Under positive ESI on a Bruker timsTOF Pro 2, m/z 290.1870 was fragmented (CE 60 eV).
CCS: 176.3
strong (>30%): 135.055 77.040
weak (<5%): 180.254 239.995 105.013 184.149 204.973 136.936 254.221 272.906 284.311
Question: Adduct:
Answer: [M+H-NH3]+
Question: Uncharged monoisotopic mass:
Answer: 306.2056
Question: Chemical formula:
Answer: C16H26N4O2
Question: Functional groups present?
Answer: amide; pyrazole
Question: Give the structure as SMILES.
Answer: C(=O)(c1cc(C2CC2)n(C(C)(C)C)n1)N(CC(N)=O)C(C)C
